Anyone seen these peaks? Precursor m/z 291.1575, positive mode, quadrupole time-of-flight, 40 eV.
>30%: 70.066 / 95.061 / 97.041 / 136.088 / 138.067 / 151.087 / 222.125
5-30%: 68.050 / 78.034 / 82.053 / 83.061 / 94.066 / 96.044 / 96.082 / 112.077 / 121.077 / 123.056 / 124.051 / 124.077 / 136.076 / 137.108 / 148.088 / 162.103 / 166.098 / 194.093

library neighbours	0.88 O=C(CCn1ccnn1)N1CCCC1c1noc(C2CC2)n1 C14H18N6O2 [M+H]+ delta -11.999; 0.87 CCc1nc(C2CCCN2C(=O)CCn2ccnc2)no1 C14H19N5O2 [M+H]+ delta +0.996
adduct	[M+H]+
neutral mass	290.1491
formula	C13H18N6O2
precursor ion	C13H19N6O2+
rdbe	8
smiles	CCc1nc(C2CCCN2C(=O)CCn2ccnn2)no1
